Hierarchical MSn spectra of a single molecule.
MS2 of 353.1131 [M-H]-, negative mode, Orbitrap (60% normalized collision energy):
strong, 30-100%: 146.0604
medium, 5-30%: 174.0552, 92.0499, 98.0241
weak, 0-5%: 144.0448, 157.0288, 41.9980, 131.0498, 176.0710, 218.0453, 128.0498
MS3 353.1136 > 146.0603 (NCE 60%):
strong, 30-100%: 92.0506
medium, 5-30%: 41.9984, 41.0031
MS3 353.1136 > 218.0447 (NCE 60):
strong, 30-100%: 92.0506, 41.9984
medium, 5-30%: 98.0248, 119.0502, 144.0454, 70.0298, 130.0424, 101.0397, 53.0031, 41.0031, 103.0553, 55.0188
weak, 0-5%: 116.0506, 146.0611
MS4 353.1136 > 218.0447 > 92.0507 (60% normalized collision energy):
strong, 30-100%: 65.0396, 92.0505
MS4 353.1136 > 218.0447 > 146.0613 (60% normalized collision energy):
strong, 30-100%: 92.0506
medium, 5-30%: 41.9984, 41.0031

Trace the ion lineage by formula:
C19H17N2O5- -(C10H9NO4)-> C9H8NO-
C19H17N2O5- -(C8H9NO)-> C11H8NO4- -(C5H2O4)-> C6H6N-
C19H17N2O5- -(C8H9NO)-> C11H8NO4- -(C2O3)-> C9H8NO-
FORMULA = C19H18N2O5
SMILES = COc1cccc(N2CC(C(=O)Nc3cccc(C(=O)O)c3)CC2=O)c1
NAME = 3-({[1-(3-methoxyphenyl)-5-oxo-3-pyrrolidinyl]carbonyl}amino)benzoic acid
